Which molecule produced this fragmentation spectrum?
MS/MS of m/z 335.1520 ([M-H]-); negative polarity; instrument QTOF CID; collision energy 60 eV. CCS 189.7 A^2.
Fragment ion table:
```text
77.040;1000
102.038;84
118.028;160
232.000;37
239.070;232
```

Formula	C19H20N4O2
Smiles	c1c(NC(=O)NC(CCO)c2ccccc2)cnn1-c1ccccc1
